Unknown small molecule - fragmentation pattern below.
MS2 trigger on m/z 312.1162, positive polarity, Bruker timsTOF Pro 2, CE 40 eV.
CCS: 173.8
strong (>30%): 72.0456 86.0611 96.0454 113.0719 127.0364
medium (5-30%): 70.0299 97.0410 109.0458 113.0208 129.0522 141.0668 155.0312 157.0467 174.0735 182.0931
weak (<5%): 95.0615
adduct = [M+H]+
neutral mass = 311.1081
precursor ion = C14H16F2N3O3+
fragments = 127.0364 C7H5F2+, 113.0719 C5H9N2O+, 72.0456 C3H6NO+
formula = C14H15F2N3O3
rdbe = 8
groups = urea; benzene ring; aryl fluoride
smiles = Cc1noc(C)c1NC(=O)NCCOc1ccc(F)c(F)c1
